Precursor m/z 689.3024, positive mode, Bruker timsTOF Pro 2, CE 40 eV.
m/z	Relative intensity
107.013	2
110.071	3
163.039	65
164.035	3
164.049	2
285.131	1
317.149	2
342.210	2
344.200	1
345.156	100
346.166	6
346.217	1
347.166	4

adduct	[2M+H]+
formula	C17H20N4O4
smiles	c1(C(=O)N2CC(OC)C(c3cn(C)nn3)C2)ccc2c(c1)OCCO2
